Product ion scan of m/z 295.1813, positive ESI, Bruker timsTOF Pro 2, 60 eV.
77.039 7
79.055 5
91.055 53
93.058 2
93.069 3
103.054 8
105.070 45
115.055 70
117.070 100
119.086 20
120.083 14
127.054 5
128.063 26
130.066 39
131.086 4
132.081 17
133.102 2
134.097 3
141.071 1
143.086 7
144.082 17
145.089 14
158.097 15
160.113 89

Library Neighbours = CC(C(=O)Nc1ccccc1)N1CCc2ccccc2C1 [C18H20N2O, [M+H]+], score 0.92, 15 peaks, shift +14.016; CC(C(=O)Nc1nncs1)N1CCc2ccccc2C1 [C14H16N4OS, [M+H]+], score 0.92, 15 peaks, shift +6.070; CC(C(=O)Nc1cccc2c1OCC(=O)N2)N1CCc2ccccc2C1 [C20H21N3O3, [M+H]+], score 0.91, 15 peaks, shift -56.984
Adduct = [M+H]+
Neutral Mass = 294.1732
Formula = C19H22N2O
Precursor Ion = C19H23N2O+
Fragments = 160.113 C11H14N+; 117.070 C9H9+; 115.055 C9H7+; 105.070 C8H9+; 91.055 C7H7+
Diagnostic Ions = 91.055 = benzyl/tropylium
Rdbe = 10
Smiles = Cc1ccc(NC(=O)C(C)N2CCc3ccccc3C2)cc1
